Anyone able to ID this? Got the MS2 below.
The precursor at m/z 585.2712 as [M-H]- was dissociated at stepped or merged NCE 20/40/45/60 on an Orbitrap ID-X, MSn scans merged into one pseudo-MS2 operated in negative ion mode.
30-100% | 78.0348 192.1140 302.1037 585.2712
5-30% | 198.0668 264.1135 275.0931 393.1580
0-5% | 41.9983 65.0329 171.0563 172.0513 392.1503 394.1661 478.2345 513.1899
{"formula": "C34H34N8O2", "class": "Benzene and substituted derivatives / Anilides", "smiles": "Cc1ccc(NC(=O)c2ccc(CN(CCN(C)C)C(=O)c3cccnc3)cc2)cc1Nc1nccc(-c2cccnc2)n1", "name": "PDGFRalpha kinase inhibitor 1"}
